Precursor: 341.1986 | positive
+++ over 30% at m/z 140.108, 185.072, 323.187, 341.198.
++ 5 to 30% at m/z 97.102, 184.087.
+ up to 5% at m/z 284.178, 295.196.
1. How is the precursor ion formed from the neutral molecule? [M+H]+
2. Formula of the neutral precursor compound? C19H24N4O2
3. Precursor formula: C19H25N4O2+
4. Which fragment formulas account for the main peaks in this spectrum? 323.187 C19H23N4O+, 185.072 C11H9N2O+, 140.108 C8H14NO+
5. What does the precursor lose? H2O (water) to 323.187
6. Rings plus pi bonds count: 10
7. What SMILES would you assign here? CCC1(CC)CNC(=O)C1NC(=O)c1cc(C)n(-c2ccccc2)n1
8. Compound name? N-(4,4-diethyl-2-oxopyrrolidin-3-yl)-5-methyl-1-phenyl-1H-pyrazole-3-carboxamide
9. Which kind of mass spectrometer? Bruker timsTOF Pro 2
10. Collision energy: 20 eV
11. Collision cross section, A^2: 185.4
